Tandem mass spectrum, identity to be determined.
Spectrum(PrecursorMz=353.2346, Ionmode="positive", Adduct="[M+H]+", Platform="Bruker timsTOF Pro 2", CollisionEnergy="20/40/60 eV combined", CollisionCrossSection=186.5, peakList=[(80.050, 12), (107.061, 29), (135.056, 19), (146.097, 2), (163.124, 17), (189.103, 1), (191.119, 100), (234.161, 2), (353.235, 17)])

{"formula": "C21H28N4O", "smiles": "CC(C)Cn1ncc(C(=O)N2CCN(C)c3ccccc3C2)c1C1CC1"}
